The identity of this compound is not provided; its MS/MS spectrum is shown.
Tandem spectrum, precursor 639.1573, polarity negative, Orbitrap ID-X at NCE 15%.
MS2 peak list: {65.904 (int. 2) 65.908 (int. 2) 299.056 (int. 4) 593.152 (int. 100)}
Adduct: [M+HCOO]-
Formula: C27H30O15
Np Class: Shikimates and Phenylpropanoids > Flavonoids > Flavones
Smiles: COc1cc(-c2cc(=O)c3c(O)cc(OC4OC(CO)C(O)C(O)C4OC4OCC(O)(CO)C4O)cc3o2)ccc1O
Name: 3'-Methoxyapiin
Reported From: Apium graveolens
